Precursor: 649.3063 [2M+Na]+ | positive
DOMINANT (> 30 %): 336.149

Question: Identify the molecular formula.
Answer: C18H20FN3O
Question: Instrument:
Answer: Bruker timsTOF Pro 2
Question: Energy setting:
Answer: 20/40/60 eV combined
Question: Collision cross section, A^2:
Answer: 235.9
